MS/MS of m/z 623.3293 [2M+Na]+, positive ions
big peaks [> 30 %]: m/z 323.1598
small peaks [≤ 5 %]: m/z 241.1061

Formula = C15H20N6O
Fragments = 323.1598 C15H20N6NaO+
Name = 3-(4-methyl-1H-pyrazol-1-yl)-1-[4-(pyrimidin-2-yl)piperazin-1-yl]propan-1-one
Smiles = Cc1cnn(CCC(=O)N2CCN(c3ncccn3)CC2)c1
Instrument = Bruker timsTOF Pro 2
Collision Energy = 40 eV
Ccs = 252.8
